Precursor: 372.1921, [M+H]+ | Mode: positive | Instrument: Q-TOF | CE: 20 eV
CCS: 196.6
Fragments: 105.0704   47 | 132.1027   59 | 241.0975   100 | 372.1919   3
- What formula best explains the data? C20H25N3O4
- Putative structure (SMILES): C(O)C1CN(C(=O)Nc2cccn(Cc3ccc(C)cc3)c2=O)CC(C)O1
